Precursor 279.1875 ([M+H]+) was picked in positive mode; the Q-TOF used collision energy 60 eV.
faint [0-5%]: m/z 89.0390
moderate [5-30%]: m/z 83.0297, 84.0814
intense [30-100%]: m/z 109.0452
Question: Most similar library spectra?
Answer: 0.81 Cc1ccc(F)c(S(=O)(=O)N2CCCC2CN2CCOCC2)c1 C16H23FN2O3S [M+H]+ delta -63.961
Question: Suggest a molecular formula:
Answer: C16H23FN2O
Question: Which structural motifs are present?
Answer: amide; tertiary amine; benzene ring; piperidine; aryl fluoride
Question: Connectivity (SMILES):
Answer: CC(=O)NC1CCCN(CC(C)c2ccc(F)cc2)C1
